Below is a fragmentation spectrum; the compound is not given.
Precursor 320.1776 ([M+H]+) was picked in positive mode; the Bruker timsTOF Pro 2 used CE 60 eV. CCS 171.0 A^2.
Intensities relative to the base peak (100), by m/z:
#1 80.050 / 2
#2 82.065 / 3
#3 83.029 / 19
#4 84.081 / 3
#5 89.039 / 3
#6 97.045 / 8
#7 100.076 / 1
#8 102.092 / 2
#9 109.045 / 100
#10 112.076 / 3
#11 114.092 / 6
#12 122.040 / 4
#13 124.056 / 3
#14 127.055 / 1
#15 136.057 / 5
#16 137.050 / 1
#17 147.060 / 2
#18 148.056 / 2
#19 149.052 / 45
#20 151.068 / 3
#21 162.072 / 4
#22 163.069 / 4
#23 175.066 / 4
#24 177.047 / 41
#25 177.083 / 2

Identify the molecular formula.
C17H22FN3O2
Structure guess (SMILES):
Cc1ccc(-c2noc(CCCN3CCOC(C)C3)n2)cc1F
